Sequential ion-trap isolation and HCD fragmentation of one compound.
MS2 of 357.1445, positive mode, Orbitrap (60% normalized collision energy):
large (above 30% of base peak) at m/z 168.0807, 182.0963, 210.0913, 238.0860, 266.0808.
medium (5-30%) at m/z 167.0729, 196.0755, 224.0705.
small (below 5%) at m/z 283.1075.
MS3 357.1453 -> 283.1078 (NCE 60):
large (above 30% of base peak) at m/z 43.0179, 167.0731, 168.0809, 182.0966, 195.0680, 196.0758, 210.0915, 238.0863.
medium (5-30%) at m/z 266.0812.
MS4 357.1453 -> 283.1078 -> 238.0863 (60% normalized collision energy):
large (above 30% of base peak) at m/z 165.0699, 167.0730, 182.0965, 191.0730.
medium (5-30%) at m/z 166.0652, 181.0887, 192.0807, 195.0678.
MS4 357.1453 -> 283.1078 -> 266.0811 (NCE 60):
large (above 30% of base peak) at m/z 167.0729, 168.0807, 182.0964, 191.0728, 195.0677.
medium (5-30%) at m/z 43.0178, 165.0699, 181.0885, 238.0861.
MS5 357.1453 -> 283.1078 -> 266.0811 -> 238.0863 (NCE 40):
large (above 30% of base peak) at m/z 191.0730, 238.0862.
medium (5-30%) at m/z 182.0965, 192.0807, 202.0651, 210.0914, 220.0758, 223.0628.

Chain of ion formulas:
C19H21N2O5+ -(C3H6O2)-> C16H15N2O3+ -(CH3NO)-> C15H12NO2+
C19H21N2O5+ -(C3H6O2)-> C16H15N2O3+ -(H3N)-> C16H12NO3+ -(CO)-> C15H12NO2+
Adduct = [M+H]+
Formula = C19H20N2O5
Smiles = CCOC(=O)C1=C(N)OC(C)=C(C(C)=O)C12C(=O)N(C)c1ccccc12
Name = ethyl 5'-acetyl-2'-amino-1,6'-dimethyl-2-oxo-1,2-dihydrospiro[indole-3,4'-pyran]-3'-carboxylate
